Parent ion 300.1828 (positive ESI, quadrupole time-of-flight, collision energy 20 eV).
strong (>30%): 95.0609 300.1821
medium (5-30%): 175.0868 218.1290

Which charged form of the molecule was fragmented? [M+H]+
Formulas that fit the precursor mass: C13H22FN5O2 (-0.8 ppm), C8H23ClFN9 (+2.1 ppm), C16H21N5O (+3.1 ppm); 15 CHNOPSFCl formulas within 10 ppm
Give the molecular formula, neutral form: C16H21N5O
Connectivity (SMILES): Cn1ccnc1CN1CCCN(C(=O)c2ccncc2)CC1
